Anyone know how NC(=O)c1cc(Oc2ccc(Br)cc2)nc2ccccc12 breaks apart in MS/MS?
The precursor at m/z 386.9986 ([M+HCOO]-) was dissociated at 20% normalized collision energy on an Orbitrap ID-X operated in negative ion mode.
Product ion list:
tall (over 30%): 41.9980; 44.9976. medium (5 to 30%): 340.9908.
